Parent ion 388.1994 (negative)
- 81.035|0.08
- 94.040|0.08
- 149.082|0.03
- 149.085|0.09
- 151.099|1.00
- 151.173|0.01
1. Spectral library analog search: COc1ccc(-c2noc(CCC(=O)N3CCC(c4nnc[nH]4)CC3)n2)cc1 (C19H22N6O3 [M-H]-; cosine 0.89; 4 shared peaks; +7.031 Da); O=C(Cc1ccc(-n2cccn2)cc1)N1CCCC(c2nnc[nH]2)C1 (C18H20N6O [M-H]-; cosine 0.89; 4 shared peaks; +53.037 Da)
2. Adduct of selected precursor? [M+HCOO]-
3. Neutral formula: C18H25N5O2
4. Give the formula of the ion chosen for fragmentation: C19H26N5O4-
5. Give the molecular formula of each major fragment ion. 151.099 C7H11N4-; 94.040 C4H4N3-; 81.035 C5H5O-
6. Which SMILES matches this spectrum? COc1ccc(C)cc1C(C)NC(=O)N1CCC(c2nnc[nH]2)CC1
7. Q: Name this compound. N-[1-(2-methoxy-5-methylphenyl)ethyl]-4-(4H-1,2,4-triazol-3-yl)piperidine-1-carboxamide
8. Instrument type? Bruker timsTOF Pro 2
9. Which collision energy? 60 eV
10. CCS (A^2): 192.4
